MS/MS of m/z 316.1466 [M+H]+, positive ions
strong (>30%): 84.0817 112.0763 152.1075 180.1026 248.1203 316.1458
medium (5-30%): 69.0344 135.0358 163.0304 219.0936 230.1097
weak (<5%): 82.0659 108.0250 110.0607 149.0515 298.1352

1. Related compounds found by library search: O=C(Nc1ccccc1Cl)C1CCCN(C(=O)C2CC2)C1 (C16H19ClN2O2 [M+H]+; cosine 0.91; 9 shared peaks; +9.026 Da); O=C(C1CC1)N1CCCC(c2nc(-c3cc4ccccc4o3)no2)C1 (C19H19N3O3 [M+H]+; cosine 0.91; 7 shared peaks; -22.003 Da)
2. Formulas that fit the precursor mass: C9H20ClF2N7O (+2.3 ppm), C17H18FN3O2 (+3.2 ppm), C12H21N5O3S (+8.9 ppm); 36 CHNOPSFCl formulas within 10 ppm
3. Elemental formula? C17H18FN3O2
4. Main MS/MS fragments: 248.1203 C13H15FN3O+, 180.1026 C10H14NO2+, 152.1075 C9H14NO+, 112.0763 C6H10NO+, 84.0817 C5H10N+
5. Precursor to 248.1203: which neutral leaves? C4H4O
6. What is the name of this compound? N-(3-cyano-4-fluorophenyl)-1-cyclopropanecarbonylpiperidine-3-carboxamide
7. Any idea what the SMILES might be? N#Cc1cc(NC(=O)C2CCCN(C(=O)C3CC3)C2)ccc1F
8. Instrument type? Bruker timsTOF Pro 2
9. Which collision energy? 20/40/60 eV combined
10. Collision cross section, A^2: 179.2
